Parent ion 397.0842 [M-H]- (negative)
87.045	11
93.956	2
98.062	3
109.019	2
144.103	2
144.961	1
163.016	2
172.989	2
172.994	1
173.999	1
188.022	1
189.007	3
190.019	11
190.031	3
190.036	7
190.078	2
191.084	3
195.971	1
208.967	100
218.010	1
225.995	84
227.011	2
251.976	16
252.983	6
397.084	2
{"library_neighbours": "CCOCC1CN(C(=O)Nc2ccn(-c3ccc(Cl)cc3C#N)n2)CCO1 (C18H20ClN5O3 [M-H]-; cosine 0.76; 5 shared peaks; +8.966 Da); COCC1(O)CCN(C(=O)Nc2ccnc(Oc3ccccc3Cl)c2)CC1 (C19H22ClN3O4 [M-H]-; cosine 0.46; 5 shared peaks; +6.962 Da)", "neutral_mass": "398.0912", "formula": "C17H20Cl2N4O3", "fragments": "251.976 C10H4Cl2N3O-; 225.995 C9H6Cl2N3-; 208.967 C9H3Cl2N2-; 190.019 C9H5ClN3-; 87.045 C4H7O2-", "smiles": "CCOCC1CN(C(=O)Nc2ccn(-c3ccc(Cl)cc3Cl)n2)CCO1", "instrument": "Bruker timsTOF Pro 2", "collision_energy": "40 eV", "ccs": "201.3"}
